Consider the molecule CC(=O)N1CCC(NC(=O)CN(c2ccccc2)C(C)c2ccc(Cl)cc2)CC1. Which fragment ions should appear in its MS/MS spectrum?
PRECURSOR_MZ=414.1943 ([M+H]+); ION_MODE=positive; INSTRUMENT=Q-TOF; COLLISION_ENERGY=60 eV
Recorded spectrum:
strong (>30%): 103.055 [C8H7+] 106.066 [C7H8N+] 139.032 [C8H8Cl+]
medium (5-30%): 77.039 [C6H5+] 84.081 [C5H10N+] 125.015 [C7H6Cl+] 126.092 [C7H12NO+] 229.065 244.089 [C15H15ClN+]
weak (<5%): 79.055 [C6H7+]
Ion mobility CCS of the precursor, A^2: 198.2
